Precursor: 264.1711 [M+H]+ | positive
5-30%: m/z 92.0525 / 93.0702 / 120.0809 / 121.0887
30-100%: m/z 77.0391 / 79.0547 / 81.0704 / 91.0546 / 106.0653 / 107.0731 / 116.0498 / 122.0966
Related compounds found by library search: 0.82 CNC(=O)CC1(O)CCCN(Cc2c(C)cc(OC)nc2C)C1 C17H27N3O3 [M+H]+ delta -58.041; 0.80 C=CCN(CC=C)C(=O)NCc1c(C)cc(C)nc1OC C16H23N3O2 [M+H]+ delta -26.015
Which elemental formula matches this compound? C14H21N3O2
What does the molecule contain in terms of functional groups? amide, methoxy, tertiary amine, pyridine, pyrrolidine
Propose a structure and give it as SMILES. COc1nc(CN2CCC(C(N)=O)C2)c(C)cc1C
Can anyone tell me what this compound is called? 1-[(6-methoxy-3,5-dimethylpyridin-2-yl)methyl]pyrrolidine-3-carboxamide
Which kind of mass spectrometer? Bruker timsTOF Pro 2
Collision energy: 60 eV
Collision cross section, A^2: 161.9
